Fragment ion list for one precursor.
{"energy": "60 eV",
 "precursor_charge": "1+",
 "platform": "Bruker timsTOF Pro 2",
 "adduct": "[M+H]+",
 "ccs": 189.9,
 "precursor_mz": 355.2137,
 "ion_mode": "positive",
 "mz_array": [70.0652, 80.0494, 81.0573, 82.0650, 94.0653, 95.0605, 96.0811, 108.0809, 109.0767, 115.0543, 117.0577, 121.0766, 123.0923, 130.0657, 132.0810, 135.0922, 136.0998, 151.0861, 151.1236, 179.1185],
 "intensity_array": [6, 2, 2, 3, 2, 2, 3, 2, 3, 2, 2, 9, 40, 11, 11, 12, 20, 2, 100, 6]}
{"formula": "C20H26N4O2", "smiles": "C(C(=O)N1Cc2ccccc2CC1C(N)=O)c1c(CC)nn(C)c1CC"}
